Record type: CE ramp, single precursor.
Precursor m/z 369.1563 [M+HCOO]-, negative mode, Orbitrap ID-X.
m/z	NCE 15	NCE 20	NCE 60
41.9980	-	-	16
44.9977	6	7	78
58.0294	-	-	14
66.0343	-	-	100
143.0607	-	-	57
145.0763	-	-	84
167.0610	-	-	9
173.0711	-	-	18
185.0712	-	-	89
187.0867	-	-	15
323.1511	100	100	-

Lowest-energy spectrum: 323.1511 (C18H19N4O2-) on top. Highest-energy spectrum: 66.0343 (C4H4N-) on top.
Fragments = 323.1511 C18H19N4O2-, 187.0867 C11H11N2O-, 185.0712 C11H9N2O-, 173.0711 C10H9N2O-, 145.0763 C9H9N2-, 143.0607 C9H7N2-, 66.0343 C4H4N-, 58.0294 C2H4NO-
Formula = C18H20N4O2
Smiles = CC(=O)Nc1cccc2c1ccn2CC(=O)NCCn1cccc1
Name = 2-[4-(acetylamino)-1H-indol-1-yl]-N-[2-(1H-pyrrol-1-yl)ethyl]acetamide
